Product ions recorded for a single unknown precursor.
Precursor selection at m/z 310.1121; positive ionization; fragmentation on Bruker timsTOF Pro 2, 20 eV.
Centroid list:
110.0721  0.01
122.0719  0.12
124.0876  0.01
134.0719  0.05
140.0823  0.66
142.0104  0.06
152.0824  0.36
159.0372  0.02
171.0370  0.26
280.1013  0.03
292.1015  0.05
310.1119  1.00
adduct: [M+H]+
neutral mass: 309.1037
precursor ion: C13H14F2N5O2+
fragments: 292.1015 C13H12F2N5O+; 171.0370 C7H5F2N2O+; 142.0104 C6H2F2NO+; 140.0823 C6H10N3O+
neutral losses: H2O (water) to 292.1015
formula: C13H13F2N5O2
rdbe: 9
groups: amide, pyridine, aryl fluoride
smiles: C(=O)(NCC1CCOC1c1ncn[nH]1)c1ncc(F)cc1F
